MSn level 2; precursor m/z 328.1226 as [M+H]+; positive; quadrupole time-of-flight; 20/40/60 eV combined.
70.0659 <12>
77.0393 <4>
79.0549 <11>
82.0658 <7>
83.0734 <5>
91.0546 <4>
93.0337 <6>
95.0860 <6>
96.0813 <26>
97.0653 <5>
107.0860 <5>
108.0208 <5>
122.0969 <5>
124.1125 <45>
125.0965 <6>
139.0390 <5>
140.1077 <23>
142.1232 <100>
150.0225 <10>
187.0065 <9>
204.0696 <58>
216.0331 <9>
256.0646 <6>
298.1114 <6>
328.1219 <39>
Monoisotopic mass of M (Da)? 327.1140
Give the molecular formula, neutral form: C15H21NO5S
Major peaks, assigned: 204.0696 C8H14NO3S+, 142.1232 C8H16NO+, 124.1125 C8H14N+
Q: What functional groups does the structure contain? phenol, methoxy, sulfonamide, benzene ring, pyrrolidine
Library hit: 3-methoxy-2-{[2-(oxolan-2-yl)pyrrolidin-1-yl]sulfonyl}phenol
What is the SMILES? COc1cccc(O)c1S(=O)(=O)N1CCCC1C1CCCO1
